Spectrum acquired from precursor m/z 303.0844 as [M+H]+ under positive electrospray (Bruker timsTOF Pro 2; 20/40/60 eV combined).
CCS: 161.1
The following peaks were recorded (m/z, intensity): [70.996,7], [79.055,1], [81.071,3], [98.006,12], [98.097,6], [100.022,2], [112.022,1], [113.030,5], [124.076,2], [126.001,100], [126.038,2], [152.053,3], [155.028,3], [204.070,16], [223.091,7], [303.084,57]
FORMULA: C12H18N2O3S2
GROUPS: amide; thiazole
SMILES: Cc1ncsc1C(=O)N1CCCCC(S(C)(=O)=O)C1
